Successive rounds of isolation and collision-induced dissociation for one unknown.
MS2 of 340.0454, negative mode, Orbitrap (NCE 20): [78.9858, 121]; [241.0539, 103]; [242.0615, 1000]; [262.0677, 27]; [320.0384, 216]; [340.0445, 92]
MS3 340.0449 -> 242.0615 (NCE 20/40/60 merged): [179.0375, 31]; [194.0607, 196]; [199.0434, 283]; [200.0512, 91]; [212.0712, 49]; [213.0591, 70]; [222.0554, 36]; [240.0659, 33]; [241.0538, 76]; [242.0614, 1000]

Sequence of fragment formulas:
C15H12F2NO4S- -(CH3FO2S)-> C14H9FNO2-
Adduct	[M-H]-
Formula	C15H13F2NO4S
Class	Diphenylethers
Smiles	CC(=O)c1ccc(NS(C)(=O)=O)c(Oc2ccc(F)cc2F)c1
